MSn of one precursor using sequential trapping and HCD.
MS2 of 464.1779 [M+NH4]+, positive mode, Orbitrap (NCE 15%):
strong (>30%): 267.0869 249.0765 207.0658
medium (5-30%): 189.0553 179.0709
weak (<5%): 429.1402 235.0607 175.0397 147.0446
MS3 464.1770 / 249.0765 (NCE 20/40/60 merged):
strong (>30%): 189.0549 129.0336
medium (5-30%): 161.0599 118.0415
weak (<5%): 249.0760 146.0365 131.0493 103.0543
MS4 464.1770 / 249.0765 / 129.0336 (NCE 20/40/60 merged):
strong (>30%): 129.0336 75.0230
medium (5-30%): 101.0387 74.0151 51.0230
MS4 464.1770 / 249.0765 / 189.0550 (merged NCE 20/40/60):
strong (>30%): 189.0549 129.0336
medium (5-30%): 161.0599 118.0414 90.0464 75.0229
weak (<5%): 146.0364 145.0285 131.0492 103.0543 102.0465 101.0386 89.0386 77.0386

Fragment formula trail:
C19H30NO12+, minus C6H17NO7 gives C13H13O5+, minus C4H8O4 gives C9H5O+
C19H30NO12+, minus C6H17NO7 gives C13H13O5+, minus C2H4O2 gives C11H9O3+
Write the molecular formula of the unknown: C19H26O12. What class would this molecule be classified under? Prenol lipids / Terpene glycosides. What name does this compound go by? Daphylloside. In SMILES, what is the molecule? COC(=O)C1=COC(OC2OC(CO)C(O)C(O)C2O)C2C(COC(C)=O)=CC(O)C12.
